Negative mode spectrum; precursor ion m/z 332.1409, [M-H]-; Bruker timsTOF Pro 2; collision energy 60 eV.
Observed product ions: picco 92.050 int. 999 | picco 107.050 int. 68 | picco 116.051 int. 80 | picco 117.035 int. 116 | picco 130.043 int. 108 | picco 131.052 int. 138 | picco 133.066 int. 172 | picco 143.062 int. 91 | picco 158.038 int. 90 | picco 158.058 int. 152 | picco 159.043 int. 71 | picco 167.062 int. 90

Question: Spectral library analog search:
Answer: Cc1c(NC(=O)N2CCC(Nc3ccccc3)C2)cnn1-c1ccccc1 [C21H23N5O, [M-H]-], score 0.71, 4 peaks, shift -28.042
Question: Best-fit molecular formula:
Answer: C20H19N3O2
Question: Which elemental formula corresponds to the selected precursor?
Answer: C20H18N3O2-
Question: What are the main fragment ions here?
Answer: 143.062 C9H7N2-, 133.066 C9H9O-, 131.052 C9H7O-, 130.043 C7H4N3-, 117.035 C8H5O-, 116.051 C8H6N-, 107.050 C7H7O-
Question: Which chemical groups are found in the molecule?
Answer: amide; phenol; benzene ring; imidazole
Question: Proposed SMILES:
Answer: O=C(NCc1nccn1-c1ccccc1)C1CC1c1cccc(O)c1
